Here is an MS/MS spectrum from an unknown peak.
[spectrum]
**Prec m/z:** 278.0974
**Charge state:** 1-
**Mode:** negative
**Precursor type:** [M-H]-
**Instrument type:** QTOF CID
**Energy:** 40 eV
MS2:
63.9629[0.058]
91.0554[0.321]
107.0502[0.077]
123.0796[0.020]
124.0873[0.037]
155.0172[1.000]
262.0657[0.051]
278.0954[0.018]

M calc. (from [M-H]-): 278.0974 + 1.0073 = 279.1047 Da
Filtering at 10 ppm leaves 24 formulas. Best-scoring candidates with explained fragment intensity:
C13H17N3O2S +1.9 ppm, 100%
C10H18FN3O3S -2.2 ppm, 100%
C11H22NO3PS -4.0 ppm, 98%
C12H22ClNO2S -4.7 ppm, 98%
Equal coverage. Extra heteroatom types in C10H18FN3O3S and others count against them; C13H17N3O2S stands (+1.9 ppm, RDBE 7).
Identify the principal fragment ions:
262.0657 C12H12N3O2S-, loss of CH4
155.0172 C7H7O2S-, loss of C6H9N3
124.0873 C6H10N3-, loss of C7H6O2S
91.0554 C7H7-, loss of C6H9N3O2S
63.9629 O2S-, loss of C13H16N3
Each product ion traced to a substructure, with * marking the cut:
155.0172 *S(=O)(=O)c1ccc(C)cc1
124.0873 *Nc1cc(C(C)C)n[nH]1
91.0554 *c1ccc(C)cc1
Top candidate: 4-methyl-N-[3-(propan-2-yl)-1H-pyrazol-5-yl]benzene-1-sulfonamide, C13H17N3O2S, SMILES Cc1ccc(S(=O)(=O)Nc2cc(C(C)C)n[nH]2)cc1
